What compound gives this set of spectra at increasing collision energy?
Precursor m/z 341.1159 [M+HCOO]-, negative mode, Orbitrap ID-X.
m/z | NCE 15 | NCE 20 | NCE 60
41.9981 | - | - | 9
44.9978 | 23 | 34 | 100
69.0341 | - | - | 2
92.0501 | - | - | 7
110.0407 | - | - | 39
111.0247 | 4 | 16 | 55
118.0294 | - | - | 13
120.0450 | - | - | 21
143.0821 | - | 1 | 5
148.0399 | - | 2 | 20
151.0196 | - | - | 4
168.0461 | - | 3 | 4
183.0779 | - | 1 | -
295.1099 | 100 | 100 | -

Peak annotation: 295.1099 C14H16FN2O4-; 148.0399 C8H6NO2-; 120.0450 C7H6NO-; 118.0294 C7H4NO-; 111.0247 C6H4FO-
Molecular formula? C14H17FN2O4
Structure, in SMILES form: NC(=O)C1(O)CCN(C(=O)COc2ccccc2F)CC1
What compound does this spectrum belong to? 1-[2-(2-fluorophenoxy)acetyl]-4-hydroxypiperidine-4-carboxamide
